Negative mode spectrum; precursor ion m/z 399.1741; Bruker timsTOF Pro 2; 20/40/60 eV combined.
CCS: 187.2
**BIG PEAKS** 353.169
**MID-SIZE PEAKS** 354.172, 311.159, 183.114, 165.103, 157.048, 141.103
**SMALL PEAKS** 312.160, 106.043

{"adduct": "[M+HCOO]-", "formula": "C18H24F2N2O3", "precursor_ion": "C19H25F2N2O5-", "smiles": "C1CCC(NC(C)=O)(C(=O)NCCc2ccc(OC(F)F)cc2)CC1", "name": "N-{2-[4-(difluoromethoxy)phenyl]ethyl}-1-acetamidocyclohexane-1-carboxamide"}
